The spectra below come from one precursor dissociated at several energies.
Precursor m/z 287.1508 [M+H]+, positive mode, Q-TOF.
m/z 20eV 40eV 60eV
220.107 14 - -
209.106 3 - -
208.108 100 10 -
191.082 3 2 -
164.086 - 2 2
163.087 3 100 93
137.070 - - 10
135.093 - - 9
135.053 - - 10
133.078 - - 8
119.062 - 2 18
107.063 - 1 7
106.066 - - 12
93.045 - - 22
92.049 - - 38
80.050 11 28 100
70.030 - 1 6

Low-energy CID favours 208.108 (C10H14N3O2+), whereas high-energy CID favours 80.050 (C5H6N+).
{"fragments": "220.107 C11H14N3O2+; 208.108 C10H14N3O2+; 163.087 C9H11N2O+; 119.062 C7H7N2+; 93.045 C5H5N2+; 80.050 C5H6N+", "formula": "C15H18N4O2", "smiles": "O=C(NCc1ccc[nH]1)c1cc(N2CCOCC2)ccn1"}
